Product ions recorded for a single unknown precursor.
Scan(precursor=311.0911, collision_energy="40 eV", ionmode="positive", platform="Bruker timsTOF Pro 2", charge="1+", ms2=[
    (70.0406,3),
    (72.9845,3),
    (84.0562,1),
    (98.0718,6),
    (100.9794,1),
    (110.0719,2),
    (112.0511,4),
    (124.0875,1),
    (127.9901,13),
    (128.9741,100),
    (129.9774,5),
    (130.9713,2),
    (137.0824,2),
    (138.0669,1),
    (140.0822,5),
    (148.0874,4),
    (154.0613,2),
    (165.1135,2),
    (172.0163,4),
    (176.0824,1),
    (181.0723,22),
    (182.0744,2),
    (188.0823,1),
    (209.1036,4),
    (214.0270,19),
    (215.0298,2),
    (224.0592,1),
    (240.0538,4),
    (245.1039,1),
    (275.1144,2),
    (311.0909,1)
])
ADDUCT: [M+H]+
NEUTRAL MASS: 310.0833
PRECURSOR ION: C13H16ClN4O3+
FRAGMENTS: 214.0270 C9H9ClNO3+; 181.0723 C7H9N4O2+; 128.9741 C5H2ClO2+
FORMULA: C13H15ClN4O3
RDBE: 8
GROUPS: amide; morpholine; furan; aryl chloride
SMILES: CCn1cnnc1C1CN(C(=O)c2ccc(Cl)o2)CCO1
NAME: 4-(5-chlorofuran-2-carbonyl)-2-(4-ethyl-4H-1,2,4-triazol-3-yl)morpholine
